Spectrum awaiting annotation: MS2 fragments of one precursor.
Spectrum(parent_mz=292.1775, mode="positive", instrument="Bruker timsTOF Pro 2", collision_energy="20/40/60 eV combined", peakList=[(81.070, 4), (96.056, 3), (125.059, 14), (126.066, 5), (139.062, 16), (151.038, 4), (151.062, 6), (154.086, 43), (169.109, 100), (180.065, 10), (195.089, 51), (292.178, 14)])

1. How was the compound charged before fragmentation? [M+H]+
2. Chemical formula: C14H21N5O2
3. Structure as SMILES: COc1ncnc(N(C)C)c1NC(=O)NC1CC=CCC1
4. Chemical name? 1-(cyclohex-3-en-1-yl)-3-[4-(dimethylamino)-6-methoxypyrimidin-5-yl]urea
